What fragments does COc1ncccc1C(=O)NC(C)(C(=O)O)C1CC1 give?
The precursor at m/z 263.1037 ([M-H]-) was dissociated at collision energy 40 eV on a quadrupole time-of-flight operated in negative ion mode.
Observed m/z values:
No.	Mass	Rel. Int.
1	78.0348	100
2	80.0508	2
3	94.0295	4
4	106.0303	23
5	108.0448	4
6	110.0608	3
7	158.0491	4
8	171.0566	3
9	172.0646	11
10	187.0884	5
